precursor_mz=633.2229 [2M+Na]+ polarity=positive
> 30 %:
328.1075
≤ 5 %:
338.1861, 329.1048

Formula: C15H16FN3O3
Instrument: Bruker timsTOF Pro 2
Collision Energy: 20 eV
Ccs: 266.7
